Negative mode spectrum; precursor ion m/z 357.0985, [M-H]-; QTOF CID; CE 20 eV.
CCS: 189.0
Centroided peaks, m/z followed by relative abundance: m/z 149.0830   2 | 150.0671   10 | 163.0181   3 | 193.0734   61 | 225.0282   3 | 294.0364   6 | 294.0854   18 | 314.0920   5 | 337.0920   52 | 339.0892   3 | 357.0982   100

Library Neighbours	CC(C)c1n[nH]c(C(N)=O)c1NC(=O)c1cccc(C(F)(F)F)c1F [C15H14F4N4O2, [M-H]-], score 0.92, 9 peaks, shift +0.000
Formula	C15H14F4N4O2
Precursor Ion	C15H13F4N4O2-
Fragments	337.0920 C15H12F3N4O2-; 294.0854 C14H11F3N3O-; 193.0734 C8H9N4O2-
Smiles	CC(C)c1n[nH]c(C(N)=O)c1NC(=O)c1cc(C(F)(F)F)ccc1F
